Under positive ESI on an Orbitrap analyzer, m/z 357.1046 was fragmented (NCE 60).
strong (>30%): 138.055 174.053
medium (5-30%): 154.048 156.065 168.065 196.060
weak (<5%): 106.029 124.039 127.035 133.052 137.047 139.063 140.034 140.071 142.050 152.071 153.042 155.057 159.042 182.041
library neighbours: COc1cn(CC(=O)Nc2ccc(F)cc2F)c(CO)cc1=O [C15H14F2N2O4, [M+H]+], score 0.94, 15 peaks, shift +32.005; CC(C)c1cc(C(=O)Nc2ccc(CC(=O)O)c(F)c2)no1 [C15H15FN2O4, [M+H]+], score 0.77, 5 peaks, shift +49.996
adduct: [M+H]+
candidate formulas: C16H18ClF5O (+1.9 ppm), C13H24O7S2 (+2.7 ppm), C16H15F3N2O4 (-3.0 ppm), C16H21ClF4S (-4.3 ppm); 55 CHNOPSFCl formulas within 5 ppm
formula: C16H15F3N2O4
fragments: 174.053 C8H7F3N+; 156.065 C7H10NO3+; 138.055 C7H8NO2+
smiles: COc1cn(CC(=O)Nc2cccc(C(F)(F)F)c2)c(CO)cc1=O
